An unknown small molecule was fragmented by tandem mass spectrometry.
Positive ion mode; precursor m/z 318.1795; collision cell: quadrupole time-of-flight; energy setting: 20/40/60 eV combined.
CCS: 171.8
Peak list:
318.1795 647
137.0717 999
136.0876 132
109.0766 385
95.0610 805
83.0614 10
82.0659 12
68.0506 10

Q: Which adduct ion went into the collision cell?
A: [M+H]+
Q: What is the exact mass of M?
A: 317.1715
Q: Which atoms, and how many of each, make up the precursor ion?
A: C15H23F3N3O+
Q: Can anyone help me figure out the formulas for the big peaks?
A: 137.0717 C7H9N2O+
Q: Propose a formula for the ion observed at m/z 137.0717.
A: C7H9N2O+
Q: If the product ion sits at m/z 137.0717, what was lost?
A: C8H14F3N
Q: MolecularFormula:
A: C15H22F3N3O
Q: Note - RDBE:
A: 5
Q: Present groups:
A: amide, pyrazole, trifluoromethyl
Q: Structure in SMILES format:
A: C(C1CCCCC1NC(=O)CCc1ccn(C)n1)C(F)(F)F
Q: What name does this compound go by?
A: 3-(1-methyl-1H-pyrazol-3-yl)-N-[(1S,2S)-2-(2,2,2-trifluoroethyl)cyclohexyl]propanamide
